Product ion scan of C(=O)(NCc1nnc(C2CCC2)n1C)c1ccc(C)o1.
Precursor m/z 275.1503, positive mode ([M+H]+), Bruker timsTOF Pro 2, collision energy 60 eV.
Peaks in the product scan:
68.051	42 [C4H6N+]
109.029	1000 [C6H5O2+]
110.072	282 [C5H8N3+]
122.072	333 [C6H8N3+]
123.068	21 [C5H7N4+]
CCS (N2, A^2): 167.2
